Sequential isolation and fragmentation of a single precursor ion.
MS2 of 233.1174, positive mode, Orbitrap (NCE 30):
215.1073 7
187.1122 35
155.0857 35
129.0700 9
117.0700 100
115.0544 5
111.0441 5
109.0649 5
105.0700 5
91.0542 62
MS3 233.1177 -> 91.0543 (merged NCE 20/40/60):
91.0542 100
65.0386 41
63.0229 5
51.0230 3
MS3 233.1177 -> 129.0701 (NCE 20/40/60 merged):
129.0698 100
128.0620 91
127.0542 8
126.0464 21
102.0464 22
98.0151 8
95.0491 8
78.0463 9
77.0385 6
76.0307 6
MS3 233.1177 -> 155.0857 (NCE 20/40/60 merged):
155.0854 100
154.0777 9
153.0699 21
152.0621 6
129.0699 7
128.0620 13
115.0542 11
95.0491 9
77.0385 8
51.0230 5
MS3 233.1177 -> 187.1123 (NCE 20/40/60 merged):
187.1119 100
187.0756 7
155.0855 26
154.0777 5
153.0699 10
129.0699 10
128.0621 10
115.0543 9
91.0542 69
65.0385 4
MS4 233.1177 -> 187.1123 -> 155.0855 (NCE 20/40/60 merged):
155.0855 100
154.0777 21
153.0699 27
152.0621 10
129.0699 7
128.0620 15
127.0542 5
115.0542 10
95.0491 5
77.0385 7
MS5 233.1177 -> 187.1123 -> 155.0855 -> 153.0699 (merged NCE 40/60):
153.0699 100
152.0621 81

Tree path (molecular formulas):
C14H17O3+ -(C7H10O3)-> C7H7+
C14H17O3+ -(C4H8O3)-> C10H9+
C14H17O3+ -(C2H6O3)-> C12H11+
C14H17O3+ -(CH2O2)-> C13H15O+ -(CH4O)-> C12H11+ -(H2)-> C12H9+
Adduct	[M+H]+
Formula	C14H16O3
Class	Phenylpropanoids and polyketides / Kavalactones
Name	Dihydrokavain
Smiles	COC1=CC(=O)OC(CCc2ccccc2)C1
